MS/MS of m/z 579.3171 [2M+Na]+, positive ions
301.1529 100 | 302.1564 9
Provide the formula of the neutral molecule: C15H22N2O3. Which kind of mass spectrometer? Bruker timsTOF Pro 2. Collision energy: 20 eV. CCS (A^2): 265.2.
